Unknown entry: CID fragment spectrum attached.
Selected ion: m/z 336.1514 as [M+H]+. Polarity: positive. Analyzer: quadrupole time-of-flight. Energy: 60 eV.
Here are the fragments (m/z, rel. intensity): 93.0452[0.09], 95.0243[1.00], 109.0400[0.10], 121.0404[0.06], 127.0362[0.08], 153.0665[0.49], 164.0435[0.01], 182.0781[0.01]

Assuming [M+H]+, subtracting the adduct gives 336.1514 - 1.0073 = 335.1441 Da for the neutral.
Mass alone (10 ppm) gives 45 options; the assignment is C17H19F2N3O2, error -1.2 ppm, RDBE 9.
Peak-by-peak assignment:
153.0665 C7H9N2O2+, loss of C10H11F2N
127.0362 C7H5F2+, loss of C10H15N3O2
109.0400 C5H5N2O+, loss of C12H15F2NO
95.0243 C4H3N2O+, loss of C13H17F2NO
93.0452 C5H5N2+, loss of C12H15F2NO2
Candidate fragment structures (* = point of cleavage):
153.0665 *C(=O)c1ccn(CCOC)n1
127.0362 *C(*)c1c(F)cccc1F
95.0243 *C(=O)c1ccn(*)n1
93.0452 *CCn1ccc(*)n1
Structure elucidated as c1ccc(F)c(C2CCN(C(=O)c3ccn(CCOC)n3)C2)c1F; its formula is C17H19F2N3O2.
